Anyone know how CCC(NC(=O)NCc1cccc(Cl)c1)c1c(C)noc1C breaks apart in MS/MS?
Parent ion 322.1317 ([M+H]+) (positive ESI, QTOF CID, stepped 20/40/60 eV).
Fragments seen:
tall (over 30%): 125.0161 [C7H6Cl+] 138.0923 [C8H12NO+] 322.1335 [C16H21ClN3O2+] | medium (5 to 30%): 80.0504 [C5H6N+] 81.0581 [C5H7N+] 96.0816 [C6H10N+] 98.0609 [C5H8NO+] 181.0983 185.0485 [C8H10ClN2O+] 225.0799 [C11H14ClN2O+]
CCS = 169.6
